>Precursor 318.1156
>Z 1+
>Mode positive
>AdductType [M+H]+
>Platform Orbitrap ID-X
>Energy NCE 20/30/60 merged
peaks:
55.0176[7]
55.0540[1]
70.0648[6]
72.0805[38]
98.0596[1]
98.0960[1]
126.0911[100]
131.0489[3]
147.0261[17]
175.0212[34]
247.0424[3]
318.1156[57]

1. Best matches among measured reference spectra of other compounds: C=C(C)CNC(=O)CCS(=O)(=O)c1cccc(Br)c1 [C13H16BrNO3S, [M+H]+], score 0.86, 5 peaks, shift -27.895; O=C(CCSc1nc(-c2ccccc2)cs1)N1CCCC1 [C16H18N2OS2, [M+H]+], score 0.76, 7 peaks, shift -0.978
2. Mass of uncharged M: 317.1086
3. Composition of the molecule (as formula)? C17H19NO3S
4. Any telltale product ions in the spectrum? 70.0648 = pyrrolinium (proline/pyrrolidine immonium)
5. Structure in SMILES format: O=C(CCS(=O)(=O)c1ccc2ccccc2c1)N1CCCC1
